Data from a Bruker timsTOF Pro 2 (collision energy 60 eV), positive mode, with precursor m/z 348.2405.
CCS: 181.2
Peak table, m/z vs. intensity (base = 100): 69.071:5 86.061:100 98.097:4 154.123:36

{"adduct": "[M+H]+", "neutral_mass": "347.2321", "formula": "C18H29N5O2", "precursor_ion": "C18H30N5O2+", "fragments": "154.123 C9H16NO+; 98.097 C6H12N+; 86.061 C4H8NO+; 69.071 C5H9+", "rdbe": "7", "groups": "amide; tertiary amine; piperidine; morpholine", "name": "4-cyclopentyl-3-{4-[(1H-1,2,4-triazol-1-yl)methyl]piperidine-1-carbonyl}morpholine", "smiles": "O1CCN(C2CCCC2)C(C(=O)N2CCC(Cn3cncn3)CC2)C1"}
